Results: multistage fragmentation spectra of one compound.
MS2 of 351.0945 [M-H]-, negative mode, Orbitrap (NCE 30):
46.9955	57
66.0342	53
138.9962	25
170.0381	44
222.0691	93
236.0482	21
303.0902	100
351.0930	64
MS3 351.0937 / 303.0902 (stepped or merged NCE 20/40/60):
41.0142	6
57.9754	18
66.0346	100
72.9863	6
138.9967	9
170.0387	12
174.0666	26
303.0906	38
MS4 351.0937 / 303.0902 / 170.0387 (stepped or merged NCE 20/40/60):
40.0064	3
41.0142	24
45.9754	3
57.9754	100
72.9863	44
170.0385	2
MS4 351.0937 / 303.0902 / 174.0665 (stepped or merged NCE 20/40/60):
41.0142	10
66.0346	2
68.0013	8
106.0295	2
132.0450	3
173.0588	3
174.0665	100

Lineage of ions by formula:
C15H19N4O2S2-, minus CH4S gives C14H15N4O2S-, minus C8H7NO gives C6H8N3OS-
formula: C15H20N4O2S2
smiles: CSCCC(C(=O)Nc1nnc(C2CCCO2)s1)n1cccc1
